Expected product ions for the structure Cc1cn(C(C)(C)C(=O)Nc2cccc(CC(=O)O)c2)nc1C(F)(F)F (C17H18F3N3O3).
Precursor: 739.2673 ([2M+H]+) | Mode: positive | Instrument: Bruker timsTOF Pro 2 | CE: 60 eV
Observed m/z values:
174.093	18
180.065	100	C9H10NO3+
192.102	95	C11H14NO2+
Collision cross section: 251.9
